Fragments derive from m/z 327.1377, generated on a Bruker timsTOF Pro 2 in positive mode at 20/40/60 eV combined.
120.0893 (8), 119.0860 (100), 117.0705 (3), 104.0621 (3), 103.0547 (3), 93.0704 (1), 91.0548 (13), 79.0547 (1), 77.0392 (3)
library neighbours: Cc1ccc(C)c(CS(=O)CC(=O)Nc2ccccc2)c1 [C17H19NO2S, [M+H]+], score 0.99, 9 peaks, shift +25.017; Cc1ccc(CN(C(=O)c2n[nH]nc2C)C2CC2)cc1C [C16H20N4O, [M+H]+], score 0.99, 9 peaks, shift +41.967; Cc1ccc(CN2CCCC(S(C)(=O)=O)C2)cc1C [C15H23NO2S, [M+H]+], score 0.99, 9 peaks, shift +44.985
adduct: [M+H]+
candidate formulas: C15H22N2O4S (+1.2 ppm), C13H24FO6P (+3.0 ppm), C7H18F4N6O4 (-6.6 ppm), C14H25Cl2FN2O (-7.3 ppm), C10H20F2N6O2S (-9.9 ppm); 53 CHNOPSFCl formulas within 10 ppm
formula: C15H22N2O4S
precursor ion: C15H23N2O4S+
smiles: Cc1cc(C)cc(CNS(=O)(=O)N2CCC(C(=O)O)CC2)c1
